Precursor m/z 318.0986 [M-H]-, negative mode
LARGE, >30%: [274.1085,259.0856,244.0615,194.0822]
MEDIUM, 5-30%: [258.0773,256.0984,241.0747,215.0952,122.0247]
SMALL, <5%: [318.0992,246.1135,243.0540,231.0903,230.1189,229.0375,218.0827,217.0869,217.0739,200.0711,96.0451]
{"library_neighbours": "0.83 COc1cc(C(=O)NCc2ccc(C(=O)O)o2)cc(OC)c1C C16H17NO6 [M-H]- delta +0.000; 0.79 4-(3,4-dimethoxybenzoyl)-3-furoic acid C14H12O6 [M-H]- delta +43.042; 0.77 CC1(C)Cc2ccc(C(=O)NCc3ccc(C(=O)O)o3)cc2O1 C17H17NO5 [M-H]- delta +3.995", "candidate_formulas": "C16H17NO6 (+0.9 ppm), C9H23ClN3O5P (-1.6 ppm), C10H18FN7S2 (+3.0 ppm), C15H12F3N5 (+4.4 ppm); 56 CHNOPSFCl formulas within 10 ppm", "formula": "C16H17NO6", "precursor_ion": "C16H16NO6-", "smiles": "COc1cc(C)c(C(=O)NCc2ccc(C(=O)O)o2)cc1OC", "name": "5-{[(4,5-dimethoxy-2-methylphenyl)formamido]methyl}furan-2-carboxylic acid", "instrument": "Bruker timsTOF Pro 2", "collision_energy": "20 eV", "ccs": "178.4"}
